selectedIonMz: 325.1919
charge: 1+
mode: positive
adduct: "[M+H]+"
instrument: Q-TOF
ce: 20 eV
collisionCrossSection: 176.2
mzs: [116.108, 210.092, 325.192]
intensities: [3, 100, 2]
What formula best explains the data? C20H24N2O2
Present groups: amide, methoxy, aniline nitrogen, benzene ring, piperidine
SMILES: COC1CCCN(C(=O)c2ccccc2Nc2ccc(C)cc2)C1
